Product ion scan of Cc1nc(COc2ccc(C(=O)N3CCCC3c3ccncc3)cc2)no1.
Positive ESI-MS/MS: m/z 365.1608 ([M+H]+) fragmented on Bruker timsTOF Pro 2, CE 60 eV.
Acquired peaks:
Masse 80.0508 Int. 17 / Masse 97.0406 Int. 53 / Masse 119.0613 Int. 28 / Masse 121.0292 Int. 82 / Masse 130.0662 Int. 25 / Masse 133.0291 Int. 15 / Masse 147.0925 Int. 65 / Masse 217.0617 Int. 100
CCS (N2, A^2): 195.6
